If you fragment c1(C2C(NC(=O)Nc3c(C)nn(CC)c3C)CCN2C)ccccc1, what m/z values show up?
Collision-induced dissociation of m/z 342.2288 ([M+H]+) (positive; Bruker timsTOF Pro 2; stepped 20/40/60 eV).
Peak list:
115.0549 = 0.12 C9H7+ | 117.0706 = 0.21 C9H9+ | 129.0706 = 0.12 C10H9+ | 134.0972 = 0.28 C9H12N+ | 160.1129 = 0.66 C11H14N+ | 166.0983 = 0.28 C8H12N3O+ | 177.1395 = 0.65 C11H17N2+ | 342.2298 = 1.00 C19H28N5O+
CCS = 188.1
